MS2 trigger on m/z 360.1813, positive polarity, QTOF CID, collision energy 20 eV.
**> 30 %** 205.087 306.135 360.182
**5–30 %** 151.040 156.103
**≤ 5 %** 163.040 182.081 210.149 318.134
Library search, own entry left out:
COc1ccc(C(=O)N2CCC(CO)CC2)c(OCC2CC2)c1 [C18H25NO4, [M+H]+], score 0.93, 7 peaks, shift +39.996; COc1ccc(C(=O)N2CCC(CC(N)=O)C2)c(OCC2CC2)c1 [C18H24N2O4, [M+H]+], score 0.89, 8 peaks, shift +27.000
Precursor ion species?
[M+H]+
Which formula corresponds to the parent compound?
C20H25NO5
Main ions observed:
306.135 C16H20NO5+, 205.087 C12H13O3+, 182.081 C9H12NO3+, 156.103 C8H14NO2+, 151.040 C8H7O3+
Mass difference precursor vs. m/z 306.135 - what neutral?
C4H6
What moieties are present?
carboxylic acid; amide; methoxy; benzene ring; pyrrolidine
Q: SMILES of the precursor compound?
COc1ccc(C(=O)N2CC(C(=O)O)C(C3CC3)C2)c(OCC2CC2)c1
Which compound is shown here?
(3R,4R)-4-cyclopropyl-1-[2-(cyclopropylmethoxy)-4-methoxybenzoyl]pyrrolidine-3-carboxylic acid
